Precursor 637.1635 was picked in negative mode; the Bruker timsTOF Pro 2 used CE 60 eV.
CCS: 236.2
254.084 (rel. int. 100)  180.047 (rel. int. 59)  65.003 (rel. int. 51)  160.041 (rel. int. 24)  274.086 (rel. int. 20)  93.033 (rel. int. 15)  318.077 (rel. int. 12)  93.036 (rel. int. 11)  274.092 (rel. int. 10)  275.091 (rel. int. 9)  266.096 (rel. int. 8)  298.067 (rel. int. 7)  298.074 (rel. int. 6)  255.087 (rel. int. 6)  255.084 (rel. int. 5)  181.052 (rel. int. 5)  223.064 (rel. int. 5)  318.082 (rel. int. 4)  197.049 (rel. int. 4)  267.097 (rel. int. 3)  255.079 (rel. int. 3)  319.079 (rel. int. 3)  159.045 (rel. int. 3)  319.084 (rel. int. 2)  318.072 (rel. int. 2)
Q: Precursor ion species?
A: [2M-H]-
Q: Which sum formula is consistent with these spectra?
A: C16H14FNO5
Q: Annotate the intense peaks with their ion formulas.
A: 197.049 C9H8FNO3-, 160.041 C6H7FNO3-, 93.036 C3H6FO2-, 93.033 C6H5O-, 65.003 C4HO-
Q: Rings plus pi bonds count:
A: 10
Q: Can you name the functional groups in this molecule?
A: carboxylic acid; amide; benzene ring; pyrrolidine; furan
Q: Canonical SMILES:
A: O=C(c1ccc(Oc2ccccc2)o1)N1CCC(F)(C(=O)O)C1
